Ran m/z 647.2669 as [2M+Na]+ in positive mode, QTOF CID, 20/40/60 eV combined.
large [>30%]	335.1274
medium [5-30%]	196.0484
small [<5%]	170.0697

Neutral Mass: 312.1386
Formula: C17H17FN4O
Smiles: c1cccc(F)c1CCNC(=O)NCc1cn2ccccc2n1
